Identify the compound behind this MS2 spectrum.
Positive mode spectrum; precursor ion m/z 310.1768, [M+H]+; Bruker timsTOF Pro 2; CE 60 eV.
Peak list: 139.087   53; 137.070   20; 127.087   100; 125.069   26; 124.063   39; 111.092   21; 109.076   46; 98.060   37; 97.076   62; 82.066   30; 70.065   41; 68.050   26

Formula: C15H23N3O4
Smiles: Cc1nn(C)c(C)c1OCC(=O)N(CC(C)C(=O)O)C1CC1
